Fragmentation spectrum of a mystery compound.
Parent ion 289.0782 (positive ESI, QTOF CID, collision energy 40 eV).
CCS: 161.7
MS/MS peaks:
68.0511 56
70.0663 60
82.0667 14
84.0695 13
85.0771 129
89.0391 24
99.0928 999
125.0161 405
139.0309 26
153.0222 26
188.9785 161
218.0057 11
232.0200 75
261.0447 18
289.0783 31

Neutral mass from [M+H]+: 289.0782 - 1.0073 = 288.0709 Da.
Q: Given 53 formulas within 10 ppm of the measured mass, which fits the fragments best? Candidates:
C6H12F3N6O2P -0.8 ppm, 100%
C10H16N4O2S2 -1.9 ppm, 100%
C10H11ClF2N6 +2.6 ppm, 100%
C12H17ClN2O2S +3.5 ppm, 100%
Peak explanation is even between C12H17ClN2O2S and C10H16N4O2S2. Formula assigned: C12H17ClN2O2S (+3.5 ppm, RDBE 5).
Breaking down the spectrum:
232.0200 C9H11ClNO2S+, loss of C3H7N
188.9785 C7H6ClO2S+, loss of C5H12N2
125.0161 C5H5N2S+, loss of C7H13ClO2
99.0928 C5H11N2+, loss of C7H7ClO2S
85.0771 C4H9N2+, loss of C8H9ClO2S
Bond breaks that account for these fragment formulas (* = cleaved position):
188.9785 *S(=O)(=O)c1cccc(C)c1Cl
99.0928 *N1CCCNCC1
Match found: C12H17ClN2O2S / Cc1cccc(S(=O)(=O)N2CCCNCC2)c1Cl
